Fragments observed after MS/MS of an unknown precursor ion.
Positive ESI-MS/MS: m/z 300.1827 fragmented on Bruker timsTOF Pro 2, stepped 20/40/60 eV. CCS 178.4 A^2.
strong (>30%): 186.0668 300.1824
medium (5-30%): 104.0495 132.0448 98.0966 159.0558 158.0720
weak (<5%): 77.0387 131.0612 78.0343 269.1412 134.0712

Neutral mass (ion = [M+H]+): 300.1827 - 1.0073 = 299.1754 Da.
Candidates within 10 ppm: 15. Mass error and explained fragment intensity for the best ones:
C8H23ClFN9 +1.8 ppm, 78%
C16H21N5O +2.7 ppm, 100%
C11H21F4N5 +7.1 ppm, 78%
Looks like C16H21N5O is the answer: fragments fit, +2.7 ppm, RDBE 9.
Proposed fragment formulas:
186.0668 C10H8N3O+, loss of C6H14N2
158.0720 C9H8N3+, loss of C7H14N2O
132.0448 C8H6NO+, loss of C8H16N4
104.0495 C7H6N+, loss of C9H16N4O
98.0966 C6H12N+, loss of C10H10N4O
78.0343 C5H4N+, loss of C11H18N4O
77.0387 C6H5+, loss of C10H17N5O; phenyl
Substructure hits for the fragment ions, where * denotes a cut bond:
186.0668 *C(=O)c1ccc(-n2cncn2)cc1C
158.0720 *c1ccc(-n2cncn2)cc1C
132.0448 *NC(=O)c1ccc(*)cc1C
98.0966 *C1CCN(C)CC1
Formula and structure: C16H21N5O; O=C(NC1CCN(C)CC1)c1ccc(-n2cncn2)cc1C
